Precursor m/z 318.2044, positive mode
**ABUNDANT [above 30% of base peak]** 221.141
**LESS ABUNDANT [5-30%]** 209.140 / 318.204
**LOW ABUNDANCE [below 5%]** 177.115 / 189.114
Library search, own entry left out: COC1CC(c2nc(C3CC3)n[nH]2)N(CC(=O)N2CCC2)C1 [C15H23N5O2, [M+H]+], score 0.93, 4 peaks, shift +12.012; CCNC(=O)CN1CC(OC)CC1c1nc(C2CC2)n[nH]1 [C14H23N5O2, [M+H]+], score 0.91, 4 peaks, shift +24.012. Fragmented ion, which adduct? [M+H]+. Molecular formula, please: C15H23N7O. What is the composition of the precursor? C15H24N7O+. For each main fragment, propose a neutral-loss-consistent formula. 221.141 C11H17N4O+, 209.140 C10H17N4O+, 177.115 C9H13N4+. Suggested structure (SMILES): CCn1ncnc1CN1CC(OC)CC1c1nc(C2CC2)n[nH]1. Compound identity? 3-cyclopropyl-5-[(2S,4R)-1-[(1-ethyl-1H-1,2,4-triazol-5-yl)methyl]-4-methoxypyrrolidin-2-yl]-1H-1,2,4-triazole. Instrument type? Bruker timsTOF Pro 2. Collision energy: 20 eV. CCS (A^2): 175.5.
